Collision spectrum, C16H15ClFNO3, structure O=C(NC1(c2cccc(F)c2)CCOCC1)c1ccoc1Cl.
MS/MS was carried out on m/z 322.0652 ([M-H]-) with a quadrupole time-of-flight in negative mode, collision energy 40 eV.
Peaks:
242.099 5
220.076 2
184.056 13
162.036 10
146.061 5
116.051 26
100.980 100
95.031 5
92.050 2
90.036 2
65.004 2
CCS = 169.8
